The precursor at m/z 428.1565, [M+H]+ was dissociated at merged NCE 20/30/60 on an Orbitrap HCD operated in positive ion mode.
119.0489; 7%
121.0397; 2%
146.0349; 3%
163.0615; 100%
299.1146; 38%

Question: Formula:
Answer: C20H21N5O6
Question: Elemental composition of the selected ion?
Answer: C20H22N5O6+
Question: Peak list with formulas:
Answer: 163.0615 C7H7N4O+; 119.0489 C8H7O+
Question: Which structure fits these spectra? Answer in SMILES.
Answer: Nc1nc(=O)c2c(CCc3ccc(C(=O)NC(CCC(=O)O)C(=O)O)cc3)c[nH]c2[nH]1
